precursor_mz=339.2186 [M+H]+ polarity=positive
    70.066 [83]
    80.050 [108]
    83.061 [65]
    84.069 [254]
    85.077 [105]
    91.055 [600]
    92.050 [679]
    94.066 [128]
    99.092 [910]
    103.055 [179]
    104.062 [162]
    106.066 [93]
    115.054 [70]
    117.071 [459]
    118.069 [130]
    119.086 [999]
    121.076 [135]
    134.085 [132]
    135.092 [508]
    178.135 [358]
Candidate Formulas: C17H35FOS2 (0.0 ppm), C20H26N4O (+2.0 ppm), C12H30N6O3S (+3.9 ppm), C13H23FN10 (+6.5 ppm); 25 CHNOPSFCl formulas within 10 ppm
Formula: C20H26N4O
Fragments: 178.135 C10H16N3+; 135.092 C8H11N2+; 119.086 C9H11+; 117.071 C9H9+; 99.092 C5H11N2+; 92.050 C6H6N+; 91.055 C7H7+; 84.069 C4H8N2+
Smiles: Cc1ccc(C(C)NC(=O)N2CCN(Cc3ccccn3)CC2)cc1
Instrument: Bruker timsTOF Pro 2
Collision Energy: 60 eV
Ccs: 171.1
